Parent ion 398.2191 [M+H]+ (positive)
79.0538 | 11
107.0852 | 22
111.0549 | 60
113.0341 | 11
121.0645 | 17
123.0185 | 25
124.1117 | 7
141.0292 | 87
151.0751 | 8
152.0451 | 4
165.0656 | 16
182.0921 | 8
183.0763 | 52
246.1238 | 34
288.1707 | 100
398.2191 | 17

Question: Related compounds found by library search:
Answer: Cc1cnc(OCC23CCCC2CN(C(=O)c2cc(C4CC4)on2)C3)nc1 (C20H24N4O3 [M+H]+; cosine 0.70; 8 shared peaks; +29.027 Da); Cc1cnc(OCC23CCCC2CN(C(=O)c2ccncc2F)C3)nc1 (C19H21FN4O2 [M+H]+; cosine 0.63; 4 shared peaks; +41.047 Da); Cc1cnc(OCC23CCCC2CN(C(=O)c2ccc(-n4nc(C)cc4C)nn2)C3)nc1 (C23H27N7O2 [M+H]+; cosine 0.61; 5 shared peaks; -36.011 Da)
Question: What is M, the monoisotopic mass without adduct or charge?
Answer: 397.2114
Question: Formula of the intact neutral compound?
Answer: C21H27N5O3
Question: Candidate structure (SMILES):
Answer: Cc1cnc(OCC23CCCC2CN(C(=O)c2ccc(=O)n(C(C)C)n2)C3)nc1
Question: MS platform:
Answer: Orbitrap ID-X
Question: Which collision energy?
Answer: stepped or merged NCE 20/30/60
